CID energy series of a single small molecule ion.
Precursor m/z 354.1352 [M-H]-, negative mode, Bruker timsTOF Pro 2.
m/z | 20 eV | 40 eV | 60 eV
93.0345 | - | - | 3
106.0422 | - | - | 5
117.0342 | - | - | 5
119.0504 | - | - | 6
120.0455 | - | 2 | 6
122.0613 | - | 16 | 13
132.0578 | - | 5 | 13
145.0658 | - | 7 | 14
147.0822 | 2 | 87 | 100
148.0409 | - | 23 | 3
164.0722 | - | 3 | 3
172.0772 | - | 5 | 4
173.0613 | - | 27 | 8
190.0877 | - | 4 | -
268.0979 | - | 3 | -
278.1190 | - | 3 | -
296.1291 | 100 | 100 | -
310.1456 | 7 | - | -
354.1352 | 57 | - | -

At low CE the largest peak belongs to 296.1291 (C18H18NO3-); by high CE, 147.0822 (C10H11O-) is largest.
Question: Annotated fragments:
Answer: 296.1291 C18H18NO3-; 173.0613 C11H9O2-; 148.0409 C8H6NO2-; 147.0822 C10H11O-; 145.0658 C10H9O-; 132.0578 C9H8O-; 122.0613 C7H8NO-
Question: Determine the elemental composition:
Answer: C20H21NO5
Question: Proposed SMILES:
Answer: O=C(O)COc1cccc(CNC(=O)CC2CCOc3ccccc32)c1
